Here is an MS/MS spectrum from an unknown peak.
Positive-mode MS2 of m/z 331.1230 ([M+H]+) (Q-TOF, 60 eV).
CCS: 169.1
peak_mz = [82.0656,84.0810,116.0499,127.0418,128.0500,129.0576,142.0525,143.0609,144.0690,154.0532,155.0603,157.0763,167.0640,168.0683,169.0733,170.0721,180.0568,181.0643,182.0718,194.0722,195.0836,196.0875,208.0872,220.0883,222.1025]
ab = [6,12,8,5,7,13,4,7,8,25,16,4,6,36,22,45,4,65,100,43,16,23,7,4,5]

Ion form [M+H]+; neutral M computed as 331.1230 - 1.0073 = 330.1157.
67 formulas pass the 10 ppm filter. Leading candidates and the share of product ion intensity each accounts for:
C16H15F5N2 +0.6 ppm, 94%
C14H12F2N8 +1.3 ppm, 94%
C16H18N4O2S +2.0 ppm, 100%
C14H23N2O3PS -3.0 ppm, 97%
Formula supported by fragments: C16H18N4O2S, +2.0 ppm, RDBE 10.
Proposed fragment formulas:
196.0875 C12H10N3+, loss of C4H9NO2S
194.0722 C12H8N3+, loss of C4H11NO2S
182.0718 C11H8N3+, loss of C5H11NO2S
170.0721 C10H8N3+, loss of C6H11NO2S
168.0683 C11H8N2+, loss of C5H11N2O2S
155.0603 C10H7N2+, loss of C6H12N2O2S
154.0532 C10H6N2+, loss of C6H13N2O2S
Annotated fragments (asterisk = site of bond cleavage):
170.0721 *N(*)c1c(C#N)cnc2ccccc12
155.0603 *c1c(C#N)cnc2ccccc12
154.0532 *c1c(C#N)cnc2ccccc12
Identified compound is N-[1-(3-cyanoquinolin-4-yl)piperidin-3-yl]methanesulfonamide; C16H18N4O2S; CS(=O)(=O)NC1CCCN(c2c(C#N)cnc3ccccc23)C1
